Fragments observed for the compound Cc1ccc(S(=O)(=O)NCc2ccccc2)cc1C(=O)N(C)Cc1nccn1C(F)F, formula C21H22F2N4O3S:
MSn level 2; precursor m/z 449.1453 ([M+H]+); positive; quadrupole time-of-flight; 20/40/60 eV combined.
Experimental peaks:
- STRONG, above 30% of base peak: 91.0544 [C7H7+]; 119.0495 [C8H7O+]; 183.0115; 288.0691 [C15H14NO3S+]; 449.1459 [C21H23F2N4O3S+]
- MEDIUM, 5-30%: 131.0420 [C5H5F2N2+]; 134.0364; 135.0445; 165.0706; 167.0855; 290.0673
- WEAK, below 5%: 79.0544 [C6H7+]; 81.0448 [C4H5N2+]; 106.0417; 107.0492; 118.0421; 152.0629; 166.0766; 212.1070; 221.0895
Collision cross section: 201.7
